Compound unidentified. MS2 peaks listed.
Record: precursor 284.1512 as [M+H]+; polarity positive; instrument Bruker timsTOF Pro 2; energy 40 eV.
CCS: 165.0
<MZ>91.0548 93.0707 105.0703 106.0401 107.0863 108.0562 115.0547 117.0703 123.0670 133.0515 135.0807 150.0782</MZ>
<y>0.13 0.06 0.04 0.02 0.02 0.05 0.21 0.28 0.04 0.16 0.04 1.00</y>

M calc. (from [M+H]+): 284.1512 - 1.0073 = 283.1439 Da
Accurate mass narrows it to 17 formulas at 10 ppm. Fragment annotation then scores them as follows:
C12H18FN5O2 -1.9 ppm, 100%
C15H17N5O +2.2 ppm, 100%
C13H22N3O2P -3.7 ppm, 41%
C12H21N5OS -9.7 ppm, 100%
Coverage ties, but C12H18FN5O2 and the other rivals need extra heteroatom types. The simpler C15H17N5O is right (+2.2 ppm; RDBE 10).
Top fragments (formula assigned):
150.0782 C6H8N5+, loss of C9H10O
133.0515 C6H5N4+, loss of C9H13NO
117.0703 C9H9+, loss of C6H9N5O
115.0547 C9H7+, loss of C6H11N5O
91.0548 C7H7+, loss of C8H11N5O; benzyl/tropylium
Fragments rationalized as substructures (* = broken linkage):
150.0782 *Nc1ncnc2c1ncn2C
133.0515 *c1ncnc2c1ncn2C
117.0703 *CC(*)c1ccccc1C
115.0547 *CC(*)c1ccccc1C
With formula C15H17N5O, the structure that explains the spectrum is Cc1ccccc1C(CO)Nc1ncnc2c1ncn2C.
